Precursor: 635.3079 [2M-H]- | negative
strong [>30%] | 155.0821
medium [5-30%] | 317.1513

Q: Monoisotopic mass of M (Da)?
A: 318.1580
Q: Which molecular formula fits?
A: C17H22N2O4
Q: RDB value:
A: 8
Q: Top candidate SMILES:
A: CN1CCC(C(=O)NCC(C)(C(=O)O)c2ccccc2)CC1=O
Q: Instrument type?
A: Bruker timsTOF Pro 2
Q: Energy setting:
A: 40 eV
Q: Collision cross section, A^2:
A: 248.4
